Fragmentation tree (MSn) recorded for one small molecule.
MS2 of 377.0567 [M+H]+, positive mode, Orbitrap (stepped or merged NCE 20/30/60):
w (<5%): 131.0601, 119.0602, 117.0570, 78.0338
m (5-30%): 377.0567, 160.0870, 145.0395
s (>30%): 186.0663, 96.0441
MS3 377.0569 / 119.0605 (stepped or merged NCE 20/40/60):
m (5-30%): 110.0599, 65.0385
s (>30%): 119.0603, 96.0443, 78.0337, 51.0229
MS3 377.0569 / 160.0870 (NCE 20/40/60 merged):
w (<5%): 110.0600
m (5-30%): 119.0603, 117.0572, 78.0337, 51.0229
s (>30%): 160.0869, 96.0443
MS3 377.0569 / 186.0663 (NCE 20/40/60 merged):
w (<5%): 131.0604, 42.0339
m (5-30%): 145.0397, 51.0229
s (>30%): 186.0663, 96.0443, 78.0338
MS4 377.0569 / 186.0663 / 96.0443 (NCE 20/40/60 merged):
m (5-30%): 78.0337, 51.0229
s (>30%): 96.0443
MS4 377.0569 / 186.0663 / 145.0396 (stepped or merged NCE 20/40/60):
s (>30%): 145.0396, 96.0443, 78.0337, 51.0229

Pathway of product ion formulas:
C17H15Cl2N4O2+, minus C8H5Cl2NO2 gives C9H10N3+
C17H15Cl2N4O2+, minus C7H7Cl2NO gives C10H8N3O+, minus C2H3N gives C8H5N2O+
- What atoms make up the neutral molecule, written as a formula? C17H14Cl2N4O2
- Enter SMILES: COc1c(Cl)cc(NC(=O)c2cnn(-c3ccccn3)c2C)cc1Cl
